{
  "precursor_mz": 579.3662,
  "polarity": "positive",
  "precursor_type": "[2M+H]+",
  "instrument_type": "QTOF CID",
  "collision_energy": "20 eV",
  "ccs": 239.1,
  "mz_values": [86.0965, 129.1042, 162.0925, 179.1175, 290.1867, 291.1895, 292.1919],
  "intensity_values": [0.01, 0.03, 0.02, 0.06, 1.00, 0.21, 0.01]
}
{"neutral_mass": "289.1790", "precursor_ion": "C32H47N6O4+", "fragments": "290.1867 C16H24N3O2+; 179.1175 C10H15N2O+", "formula": "C16H23N3O2", "rdbe": "7", "groups": "amide; urea; benzene ring", "smiles": "CC(=O)Nc1cccc(C(C)NC(=O)NCC2CCC2)c1"}
